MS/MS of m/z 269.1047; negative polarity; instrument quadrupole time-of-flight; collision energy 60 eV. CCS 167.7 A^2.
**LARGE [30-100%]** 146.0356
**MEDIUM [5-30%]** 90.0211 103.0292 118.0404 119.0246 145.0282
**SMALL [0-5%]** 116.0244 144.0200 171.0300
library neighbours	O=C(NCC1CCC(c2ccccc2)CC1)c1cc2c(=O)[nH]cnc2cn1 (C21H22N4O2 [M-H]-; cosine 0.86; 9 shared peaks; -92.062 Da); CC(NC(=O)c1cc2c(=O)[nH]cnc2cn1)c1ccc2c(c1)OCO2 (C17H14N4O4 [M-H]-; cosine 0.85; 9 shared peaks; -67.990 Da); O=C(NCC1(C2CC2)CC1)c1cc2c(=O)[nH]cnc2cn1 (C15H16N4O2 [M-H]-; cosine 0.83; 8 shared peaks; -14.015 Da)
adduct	[M-H]-
formula	C14H14N4O2
fragments	171.0300 C8H3N4O-; 146.0356 C7H4N3O-; 144.0200 C7H2N3O-; 118.0404 C6H4N3-
smiles	c12cnc(C(=O)NC3CC4CC4C3)cc1c(=O)[nH]cn2
